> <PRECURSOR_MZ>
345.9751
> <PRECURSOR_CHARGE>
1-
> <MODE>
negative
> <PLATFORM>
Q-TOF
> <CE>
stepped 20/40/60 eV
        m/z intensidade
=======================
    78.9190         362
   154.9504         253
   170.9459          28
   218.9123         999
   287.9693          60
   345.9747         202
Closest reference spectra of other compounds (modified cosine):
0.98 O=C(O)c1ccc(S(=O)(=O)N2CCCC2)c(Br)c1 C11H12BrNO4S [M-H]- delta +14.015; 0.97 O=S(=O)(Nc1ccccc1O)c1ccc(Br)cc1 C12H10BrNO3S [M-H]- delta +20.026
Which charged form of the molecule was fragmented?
[M-H]-
Formula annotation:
C12H14BrNO4S
Give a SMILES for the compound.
O=C(O)CN(CC1CC1)S(=O)(=O)c1ccc(Br)cc1
